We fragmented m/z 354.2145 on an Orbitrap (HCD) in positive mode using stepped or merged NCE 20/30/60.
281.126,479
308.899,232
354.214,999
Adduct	[M+Na]+
Neutral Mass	331.2260
Formula	C19H29N3O2
Fragments	281.126 C15H18N2NaO2+
Smiles	CCN(CC)C(=O)NC(Cc1ccccc1)C(=O)N1CCCCC1
